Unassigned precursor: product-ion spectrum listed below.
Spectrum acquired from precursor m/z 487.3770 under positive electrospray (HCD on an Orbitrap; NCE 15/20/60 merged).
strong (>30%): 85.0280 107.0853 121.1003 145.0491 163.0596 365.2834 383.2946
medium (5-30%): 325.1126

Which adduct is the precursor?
[M+H-H2O]+
Elemental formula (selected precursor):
C31H51O4+
Elemental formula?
C31H52O5
Double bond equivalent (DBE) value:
6
Which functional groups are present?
ketone; alcohol; methoxy; steroid-type tetracycle
Title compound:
25-MethoxyalisolA
Translate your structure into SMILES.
COC(C)(C)C(O)C(O)CC(C)C1=C2CC(O)C3C4(C)CCC(=O)C(C)(C)C4CCC3(C)C2(C)CC1
Which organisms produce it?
Alisma plantago-aquatica
